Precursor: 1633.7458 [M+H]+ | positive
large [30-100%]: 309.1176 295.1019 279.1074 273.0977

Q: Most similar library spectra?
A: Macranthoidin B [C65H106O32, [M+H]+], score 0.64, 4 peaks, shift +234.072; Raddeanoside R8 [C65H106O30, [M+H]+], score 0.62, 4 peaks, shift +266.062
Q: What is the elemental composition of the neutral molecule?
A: C74H120O39
Q: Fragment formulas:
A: 309.1176 C12H21O9+, 295.1019 C11H19O9+, 279.1074 C11H19O8+, 273.0977 C12H17O7+
Q: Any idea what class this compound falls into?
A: Terpene glycosides
Q: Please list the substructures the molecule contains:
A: ester, alcohol, glycoside
Q: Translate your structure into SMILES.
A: CC1OC(OC2C(OC(=O)C34CCC(C)(C)CC3C3=CCC5C6(C)CCC(OC7OC(COC8OCC(O)C(O)C8OC8OCC(O)C(O)C8O)C(O)C(O)C7O)C(C)(C)C6CCC5(C)C3(C)CC4O)OC(CO)C(O)C2O)C(OC2OC(CO)C(O)C(O)C2O)C(O)C1OC1OCC(O)C(OC2OCC(O)C(O)C2O)C1O
Q: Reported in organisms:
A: Gleditsia sinensis
Q: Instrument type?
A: Orbitrap ID-X
Q: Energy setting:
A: stepped or merged NCE 15/20/60
